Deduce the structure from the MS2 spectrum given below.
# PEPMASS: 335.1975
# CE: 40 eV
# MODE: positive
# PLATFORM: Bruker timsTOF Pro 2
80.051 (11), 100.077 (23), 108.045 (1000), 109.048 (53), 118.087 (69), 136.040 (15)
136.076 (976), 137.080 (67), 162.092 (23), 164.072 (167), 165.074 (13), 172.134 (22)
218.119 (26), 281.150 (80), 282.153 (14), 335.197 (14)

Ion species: [M+H]+. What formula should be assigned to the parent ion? C18H27N2O4+. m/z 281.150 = C14H21N2O4+. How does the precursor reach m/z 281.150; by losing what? C4H6. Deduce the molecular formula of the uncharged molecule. C18H26N2O4. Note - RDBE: 7. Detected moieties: amide, pyridine, morpholine. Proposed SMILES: CCOc1ccc(CC(=O)N2CCOC(COCC3CC3)C2)nc1.
